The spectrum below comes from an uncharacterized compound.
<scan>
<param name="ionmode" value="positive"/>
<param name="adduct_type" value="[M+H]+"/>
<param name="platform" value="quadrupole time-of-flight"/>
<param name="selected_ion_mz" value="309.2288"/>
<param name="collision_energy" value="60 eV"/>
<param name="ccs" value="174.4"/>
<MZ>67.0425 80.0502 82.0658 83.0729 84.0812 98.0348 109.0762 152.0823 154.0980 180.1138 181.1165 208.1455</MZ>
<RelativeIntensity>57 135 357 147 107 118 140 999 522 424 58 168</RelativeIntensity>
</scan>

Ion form [M+H]+; neutral M computed as 309.2288 - 1.0073 = 308.2215.
Of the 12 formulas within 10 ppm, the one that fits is C16H28N4O2 (+1.0 ppm, RDBE 5).
Proposed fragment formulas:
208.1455 C11H18N3O+, loss of C5H11NO
180.1138 C9H14N3O+, loss of C7H15NO
154.0980 C7H12N3O+, loss of C9H17NO
152.0823 C7H10N3O+, loss of C9H19NO
109.0762 C6H9N2+, loss of C10H20N2O2
98.0348 C3H4N3O+, loss of C13H25NO
84.0812 C5H10N+, loss of C11H19N3O2; tetrahydropyridinium (piperidine type)
82.0658 C5H8N+, loss of C11H21N3O2
80.0502 C5H6N+, loss of C11H23N3O2
Substructure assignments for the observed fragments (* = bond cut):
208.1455 *C1CCN(c2noc(C(C)(C)C)n2)CC1
84.0812 *C1CCN(*)CC1
82.0658 *C1CCN(*)CC1
80.0502 *C1CCN(*)CC1
We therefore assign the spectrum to CC1CN(C2CCN(c3noc(C(C)(C)C)n3)CC2)CCO1, a compound of formula C16H28N4O2.
